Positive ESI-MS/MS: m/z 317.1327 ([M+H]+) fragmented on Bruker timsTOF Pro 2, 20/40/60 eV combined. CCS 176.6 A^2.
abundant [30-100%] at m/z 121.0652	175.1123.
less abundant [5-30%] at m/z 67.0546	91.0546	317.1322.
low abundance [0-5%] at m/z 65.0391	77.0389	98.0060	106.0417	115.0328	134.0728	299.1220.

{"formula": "C17H20N2O2S", "smiles": "COc1cccc(C2(C(=O)NCc3nccs3)CCCC2)c1"}
